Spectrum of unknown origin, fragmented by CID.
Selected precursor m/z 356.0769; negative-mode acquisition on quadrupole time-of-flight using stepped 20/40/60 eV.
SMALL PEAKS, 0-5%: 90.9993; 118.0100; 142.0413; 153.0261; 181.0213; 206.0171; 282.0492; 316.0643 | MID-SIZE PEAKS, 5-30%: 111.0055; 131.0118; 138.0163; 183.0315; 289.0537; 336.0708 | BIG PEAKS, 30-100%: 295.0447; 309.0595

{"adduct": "[M-H]-", "formula": "C17H10F3N5O", "smiles": "Cc1nc(NC(=O)c2c(F)cc(F)cc2F)n(-c2ccc(C#N)cc2)n1"}
